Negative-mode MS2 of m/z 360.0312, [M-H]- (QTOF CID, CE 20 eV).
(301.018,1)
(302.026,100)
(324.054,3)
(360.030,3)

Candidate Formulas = C20H8FNO5 (-0.5 ppm), C14H16ClNO6S (-0.6 ppm), C11H7F4N7OS (+4.4 ppm); 143 CHNOPSFCl formulas within 10 ppm
Formula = C14H16ClNO6S
Fragments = 302.026 C12H13ClNO4S-
Smiles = O=C(O)COc1ccc(NC(=O)CC2CCS(=O)(=O)C2)cc1Cl
Name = 2-{2-chloro-4-[2-(1,1-dioxo-1lambda6-thiolan-3-yl)acetamido]phenoxy}acetic acid
